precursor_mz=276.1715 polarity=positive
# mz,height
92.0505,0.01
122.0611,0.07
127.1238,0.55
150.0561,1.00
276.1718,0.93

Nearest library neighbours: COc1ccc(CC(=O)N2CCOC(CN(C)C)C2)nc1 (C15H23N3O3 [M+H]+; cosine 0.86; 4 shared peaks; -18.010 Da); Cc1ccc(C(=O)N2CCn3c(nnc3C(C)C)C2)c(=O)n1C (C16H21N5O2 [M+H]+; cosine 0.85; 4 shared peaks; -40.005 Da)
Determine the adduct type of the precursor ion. [M+H]+
Possible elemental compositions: C12H22FN3O3 (-1.1 ppm), C15H21N3O2 (+3.1 ppm), C14H26ClNO2 (-3.6 ppm), C10H21F4N3O (+7.8 ppm), C8H18FN9O (+8.7 ppm); 9 CHNOPSFCl formulas within 10 ppm
What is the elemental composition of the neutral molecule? C15H21N3O2
What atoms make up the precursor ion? C15H22N3O2+
Translate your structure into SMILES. Cc1cccn(CC(=O)N2CC3CN(C)CC3C2)c1=O
MS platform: Bruker timsTOF Pro 2
Which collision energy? 20 eV
CCS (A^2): 158.3
